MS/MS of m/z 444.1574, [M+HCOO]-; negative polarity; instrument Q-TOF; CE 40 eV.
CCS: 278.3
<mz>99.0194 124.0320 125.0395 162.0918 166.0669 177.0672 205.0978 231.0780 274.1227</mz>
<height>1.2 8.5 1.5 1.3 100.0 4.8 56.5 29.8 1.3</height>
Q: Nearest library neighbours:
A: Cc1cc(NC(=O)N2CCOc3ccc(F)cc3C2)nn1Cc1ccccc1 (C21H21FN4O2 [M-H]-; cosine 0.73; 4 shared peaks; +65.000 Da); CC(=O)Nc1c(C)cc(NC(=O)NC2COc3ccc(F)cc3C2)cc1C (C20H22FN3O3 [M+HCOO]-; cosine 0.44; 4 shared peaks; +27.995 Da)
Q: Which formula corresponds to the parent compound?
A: C21H22FN3O4
Q: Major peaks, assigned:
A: 231.0780 C12H11N2O3-, 205.0978 C11H13N2O2-, 177.0672 C9H9N2O2-, 166.0669 C9H9FNO-
Q: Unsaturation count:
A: 12
Q: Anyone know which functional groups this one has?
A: amide, urea, benzene ring, aryl fluoride
Q: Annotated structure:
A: O=C(CNC(=O)N1CCOc2cc(F)ccc2C1)NC1CCOc2ccccc21
